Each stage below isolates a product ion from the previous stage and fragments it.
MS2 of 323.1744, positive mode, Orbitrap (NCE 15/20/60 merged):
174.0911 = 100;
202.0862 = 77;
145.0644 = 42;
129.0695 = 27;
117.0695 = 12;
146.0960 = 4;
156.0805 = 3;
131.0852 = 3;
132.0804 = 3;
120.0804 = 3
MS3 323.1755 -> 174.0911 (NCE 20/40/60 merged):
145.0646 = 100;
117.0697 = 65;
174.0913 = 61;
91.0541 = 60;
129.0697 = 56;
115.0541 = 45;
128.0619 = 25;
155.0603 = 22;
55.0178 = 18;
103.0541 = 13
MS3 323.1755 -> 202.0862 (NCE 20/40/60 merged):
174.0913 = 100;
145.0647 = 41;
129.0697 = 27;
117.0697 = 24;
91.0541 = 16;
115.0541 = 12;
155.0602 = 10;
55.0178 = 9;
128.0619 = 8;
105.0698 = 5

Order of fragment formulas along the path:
C20H23N2O2+ -(C9H11NO)-> C11H12NO+
C20H23N2O2+ -(C8H11N)-> C12H12NO2+
Q: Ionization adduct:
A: [M+H]+
Q: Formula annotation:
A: C20H22N2O2
Q: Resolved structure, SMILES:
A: Cc1ccc(NC(=O)CN2CC(c3ccccc3)CC2=O)cc1C
